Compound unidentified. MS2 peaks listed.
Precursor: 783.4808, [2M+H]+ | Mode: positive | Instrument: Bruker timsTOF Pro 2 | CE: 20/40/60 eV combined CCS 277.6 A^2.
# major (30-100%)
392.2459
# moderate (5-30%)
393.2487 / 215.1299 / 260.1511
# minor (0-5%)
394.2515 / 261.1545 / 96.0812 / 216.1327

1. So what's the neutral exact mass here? 391.2372
2. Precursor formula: C46H59N10O2+
3. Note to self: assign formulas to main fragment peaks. 392.2459 C23H30N5O+, 260.1511 C13H18N5O+, 215.1299 C12H15N4+
4. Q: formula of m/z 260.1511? C13H18N5O+
5. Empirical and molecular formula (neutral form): C23H29N5O
6. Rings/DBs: 12
7. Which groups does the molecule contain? amide; tertiary amine; benzene ring; pyridine; piperidine
8. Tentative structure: n1nc(C2CCN(CC(=O)NC(CCC)c3ccccc3)CC2)n2ccccc12
